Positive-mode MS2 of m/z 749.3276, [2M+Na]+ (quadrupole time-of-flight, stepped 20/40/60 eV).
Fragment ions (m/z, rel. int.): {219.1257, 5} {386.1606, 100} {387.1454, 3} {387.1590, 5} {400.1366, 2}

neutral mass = 363.1695
formula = C20H21N5O2
smiles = O=C(CC1CC2CCC1C2)Nc1ccc(-n2ncc3c(=O)[nH]cnc32)cc1
